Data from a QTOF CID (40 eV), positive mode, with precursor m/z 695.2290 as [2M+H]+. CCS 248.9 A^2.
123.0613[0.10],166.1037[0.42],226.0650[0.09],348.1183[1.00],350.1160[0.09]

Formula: C17H18FN3O2S
Smiles: c12ccccc1N=C(CN(C)CCc1ccc(F)cc1)NS2(=O)=O
